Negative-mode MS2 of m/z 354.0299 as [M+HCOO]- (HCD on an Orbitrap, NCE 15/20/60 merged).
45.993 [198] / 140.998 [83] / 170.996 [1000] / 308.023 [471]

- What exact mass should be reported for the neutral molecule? 309.0316
- Neutral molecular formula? C13H9ClFN3O3
- Product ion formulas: 308.023 C13H8ClFN3O3-; 170.996 C6H4ClN2O2-; 45.993 NO2-
- Substructures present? nitro; urea; benzene ring; aryl fluoride; aryl chloride
- So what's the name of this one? DTHIB
- Inferred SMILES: N(C(=O)Nc1ccc(Cl)c([N+](=O)[O-])c1)c1ccc(F)cc1
